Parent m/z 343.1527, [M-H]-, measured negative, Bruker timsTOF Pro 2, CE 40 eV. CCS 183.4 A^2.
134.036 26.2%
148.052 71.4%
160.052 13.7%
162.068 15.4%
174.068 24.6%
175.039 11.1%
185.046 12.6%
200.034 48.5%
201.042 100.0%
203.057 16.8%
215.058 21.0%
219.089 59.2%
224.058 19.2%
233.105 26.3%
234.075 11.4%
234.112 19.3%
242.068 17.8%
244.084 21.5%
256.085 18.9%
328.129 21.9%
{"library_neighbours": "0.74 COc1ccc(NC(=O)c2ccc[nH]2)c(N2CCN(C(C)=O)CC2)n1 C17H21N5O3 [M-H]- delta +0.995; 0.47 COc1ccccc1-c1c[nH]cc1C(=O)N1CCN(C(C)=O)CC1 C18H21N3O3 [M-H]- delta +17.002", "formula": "C16H20N6O3", "groups": "amide; methoxy; pyridine; piperazine; pyrazole", "smiles": "COc1ccc(NC(=O)c2cc[nH]n2)c(N2CCN(C(C)=O)CC2)n1"}
